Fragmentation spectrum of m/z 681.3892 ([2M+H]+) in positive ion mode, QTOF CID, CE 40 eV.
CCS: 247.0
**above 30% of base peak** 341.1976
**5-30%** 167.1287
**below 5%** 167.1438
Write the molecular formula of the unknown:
C19H24N4O2
Give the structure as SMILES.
Cn1c(CNC(=O)CC2CCOc3ccccc32)nnc1C1CCC1
